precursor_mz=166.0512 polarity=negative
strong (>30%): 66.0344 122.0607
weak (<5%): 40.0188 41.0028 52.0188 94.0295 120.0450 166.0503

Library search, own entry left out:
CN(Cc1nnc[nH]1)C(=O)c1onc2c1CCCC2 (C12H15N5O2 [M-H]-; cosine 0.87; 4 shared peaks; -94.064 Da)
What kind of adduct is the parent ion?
[M-H]-
Mass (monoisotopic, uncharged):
167.0582
Which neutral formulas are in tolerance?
C8H9NO3 (+1.4 ppm), C6H11F2NS (+2.7 ppm)
What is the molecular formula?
C8H9NO3
Number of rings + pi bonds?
5
Top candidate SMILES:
o1nc2c(c1C(=O)O)CCCC2
MS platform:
Orbitrap ID-X
Which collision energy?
stepped or merged NCE 15/20/60
